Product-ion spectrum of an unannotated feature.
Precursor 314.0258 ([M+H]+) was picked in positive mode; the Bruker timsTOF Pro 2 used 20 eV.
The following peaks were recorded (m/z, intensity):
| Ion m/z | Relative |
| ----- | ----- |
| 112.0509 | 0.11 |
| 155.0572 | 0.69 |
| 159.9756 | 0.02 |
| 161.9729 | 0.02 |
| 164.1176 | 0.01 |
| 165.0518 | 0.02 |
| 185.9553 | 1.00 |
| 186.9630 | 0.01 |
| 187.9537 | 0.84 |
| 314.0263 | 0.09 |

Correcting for [M+H]+, the parent compound comes out at 314.0258 - 1.0073 = 313.0185 Da.
Elemental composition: C10H12BrN5O2, +3.5 ppm, RDBE 7.
Interpreting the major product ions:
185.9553 C6H5BrNO+, loss of C4H8N4O
155.0572 C5H7N4O2+, loss of C5H6BrN
112.0509 C4H6N3O+, loss of C6H7BrN2O
Pieces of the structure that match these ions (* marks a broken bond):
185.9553 *C(=O)c1cc(Br)cn1C
155.0572 *C(=O)NCCc1n[nH]c(=O)[nH]1
112.0509 *CCc1n[nH]c(=O)[nH]1
Confirmed: n1(C)cc(Br)cc1C(=O)NCCc1n[nH]c(=O)[nH]1 (C10H12BrN5O2).
